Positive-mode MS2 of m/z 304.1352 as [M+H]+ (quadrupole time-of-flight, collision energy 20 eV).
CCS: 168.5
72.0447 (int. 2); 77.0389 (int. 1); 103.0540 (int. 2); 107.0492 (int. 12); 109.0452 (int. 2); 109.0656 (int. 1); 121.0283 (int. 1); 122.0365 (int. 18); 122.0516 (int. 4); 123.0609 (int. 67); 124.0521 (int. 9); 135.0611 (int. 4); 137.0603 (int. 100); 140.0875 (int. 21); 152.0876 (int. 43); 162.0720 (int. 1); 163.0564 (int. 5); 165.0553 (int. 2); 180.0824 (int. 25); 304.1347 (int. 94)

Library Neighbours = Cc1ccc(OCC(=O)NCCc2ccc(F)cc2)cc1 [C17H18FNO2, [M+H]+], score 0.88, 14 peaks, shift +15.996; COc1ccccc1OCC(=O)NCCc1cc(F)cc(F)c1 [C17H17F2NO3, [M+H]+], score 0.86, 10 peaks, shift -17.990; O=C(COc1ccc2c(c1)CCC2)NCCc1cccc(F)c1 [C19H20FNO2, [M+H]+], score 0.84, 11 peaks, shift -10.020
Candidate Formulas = C17H18FNO3 (+2.8 ppm), C9H22FN3O5S (+5.0 ppm), C8H22ClN5O5 (-10.0 ppm); 34 CHNOPSFCl formulas within 10 ppm
Formula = C17H18FNO3
Fragments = 152.0876 C9H11FN+; 137.0603 C8H9O2+; 123.0609 C8H8F+
Smiles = COc1ccccc1OCC(=O)NCCc1ccc(F)cc1
